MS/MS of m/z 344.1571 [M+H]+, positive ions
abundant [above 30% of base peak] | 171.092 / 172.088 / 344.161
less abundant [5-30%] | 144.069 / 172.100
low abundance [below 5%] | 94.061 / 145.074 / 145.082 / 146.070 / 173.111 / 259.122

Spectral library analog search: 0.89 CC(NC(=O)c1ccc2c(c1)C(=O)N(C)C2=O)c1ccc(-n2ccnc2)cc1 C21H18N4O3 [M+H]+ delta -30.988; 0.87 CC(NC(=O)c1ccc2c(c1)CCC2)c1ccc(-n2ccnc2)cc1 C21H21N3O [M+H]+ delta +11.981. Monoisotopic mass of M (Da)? 343.1496. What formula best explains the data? C19H19F2N3O. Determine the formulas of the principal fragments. 172.100 C11H12N2+, 171.092 C11H11N2+, 145.074 C9H9N2+, 144.069 C9H8N2+. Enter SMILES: c1(C(C)NCc2cccc(OC(F)F)c2)ccc(-n2ccnc2)cc1. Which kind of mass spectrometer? Bruker timsTOF Pro 2. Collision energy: 40 eV. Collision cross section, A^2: 173.9.
